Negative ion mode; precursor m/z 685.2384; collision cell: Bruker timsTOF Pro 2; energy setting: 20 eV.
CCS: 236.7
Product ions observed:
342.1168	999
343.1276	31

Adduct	[2M-H]-
Formula	C16H19F2NO5
